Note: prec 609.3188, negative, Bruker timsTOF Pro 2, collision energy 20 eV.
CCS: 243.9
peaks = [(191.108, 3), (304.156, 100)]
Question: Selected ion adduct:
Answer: [2M-H]-
Question: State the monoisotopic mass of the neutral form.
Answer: 305.1627
Question: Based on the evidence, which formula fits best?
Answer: C17H23NO4
Question: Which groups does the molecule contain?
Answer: carboxylic acid; amide; benzene ring; morpholine
Question: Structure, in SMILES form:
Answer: Cc1ccc(CCCCC(=O)N2CCOCC2C(=O)O)cc1
